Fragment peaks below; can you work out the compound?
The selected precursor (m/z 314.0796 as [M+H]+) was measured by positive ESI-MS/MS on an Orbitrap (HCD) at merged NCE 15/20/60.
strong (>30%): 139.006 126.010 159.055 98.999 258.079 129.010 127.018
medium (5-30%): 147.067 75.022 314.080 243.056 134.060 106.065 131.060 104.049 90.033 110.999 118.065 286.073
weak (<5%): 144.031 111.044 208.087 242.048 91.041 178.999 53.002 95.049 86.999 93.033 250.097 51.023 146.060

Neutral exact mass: 313.0730. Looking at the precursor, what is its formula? C15H13ClN5O+. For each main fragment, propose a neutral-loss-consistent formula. 134.060 C8H8NO+, 118.065 C8H8N+, 110.999 C6H4Cl+, 106.065 C7H8N+, 104.049 C7H6N+, 91.041 C6H5N+, 90.033 C6H4N+, 75.022 C6H3+. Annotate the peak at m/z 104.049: C7H6N+. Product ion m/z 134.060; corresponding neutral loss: C7H5ClN4. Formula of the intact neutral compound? C15H12ClN5O. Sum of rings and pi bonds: 12. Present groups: amide, benzene ring, aryl chloride. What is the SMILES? CN(C(=O)c1nnn(-c2ccc(Cl)cc2)n1)c1ccccc1.
